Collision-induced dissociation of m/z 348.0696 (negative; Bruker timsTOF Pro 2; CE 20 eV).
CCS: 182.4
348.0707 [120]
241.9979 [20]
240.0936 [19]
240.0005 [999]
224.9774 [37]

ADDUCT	[M-H]-
CANDIDATE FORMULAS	C10H19ClF2N3O4P (-0.3 ppm), C12H16F5NO3S (-0.7 ppm), C9H15ClF3N5O4 (+1.2 ppm), C15H16ClN5OS (+1.3 ppm); 100 CHNOPSFCl formulas within 10 ppm
FORMULA	C15H16ClN5OS
SMILES	COc1ccc(Cl)cc1-c1nnc(SCCc2ccnn2C)[nH]1
